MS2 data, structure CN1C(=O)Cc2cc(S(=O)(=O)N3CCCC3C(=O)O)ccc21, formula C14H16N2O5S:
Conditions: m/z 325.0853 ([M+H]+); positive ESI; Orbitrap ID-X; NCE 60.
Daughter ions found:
mz,intensity,formula
162.055,100,
164.071,63,
91.054,58,C7H7+
146.060,56,C9H8NO+
70.065,53,C4H8N+
118.065,45,C8H8N+
117.057,32,C8H7N+
134.060,16,C8H8NO+
106.065,10,C7H8N+
96.081,8,
122.060,6,
174.066,5,
